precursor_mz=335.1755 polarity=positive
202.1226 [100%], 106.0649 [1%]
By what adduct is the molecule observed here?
[M+H]+
State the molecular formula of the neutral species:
C21H22N2O2
What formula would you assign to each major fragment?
202.1226 C13H16NO+
Report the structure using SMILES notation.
N#CCc1ccc(OCc2cccc(NC(=O)C3CCCC3)c2)cc1
MS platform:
Orbitrap ID-X
CE:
15% (normalized)
